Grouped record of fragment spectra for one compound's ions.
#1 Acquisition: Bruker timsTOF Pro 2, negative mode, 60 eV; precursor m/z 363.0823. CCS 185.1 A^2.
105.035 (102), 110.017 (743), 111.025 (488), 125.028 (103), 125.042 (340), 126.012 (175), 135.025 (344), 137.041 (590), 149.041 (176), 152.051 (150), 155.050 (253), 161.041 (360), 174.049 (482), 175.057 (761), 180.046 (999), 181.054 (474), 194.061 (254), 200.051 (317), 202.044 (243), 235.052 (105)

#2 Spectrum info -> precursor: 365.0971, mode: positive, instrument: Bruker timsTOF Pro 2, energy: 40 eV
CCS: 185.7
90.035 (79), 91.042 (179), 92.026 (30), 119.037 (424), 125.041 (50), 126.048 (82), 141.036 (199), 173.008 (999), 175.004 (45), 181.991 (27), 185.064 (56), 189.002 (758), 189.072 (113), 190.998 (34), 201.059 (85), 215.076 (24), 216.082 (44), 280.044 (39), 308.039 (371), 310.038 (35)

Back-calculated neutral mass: 364.0896 from 363.0823 as [M-H]-; 364.0898 from 365.0971 as [M+H]+.
Which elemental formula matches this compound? C17H17FN2O4S
Product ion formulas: from the [M+H]+ precursor, 308.039 C14H11FNO4S+; 189.002 C7H6FO3S+; 173.008 C7H6FO2S+; 126.048 C7H7FO+; 91.042 C6H5N+
Structure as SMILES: COc1ccc(S(=O)(=O)Nc2cccc(C(=O)NC3CC3)c2)c(F)c1
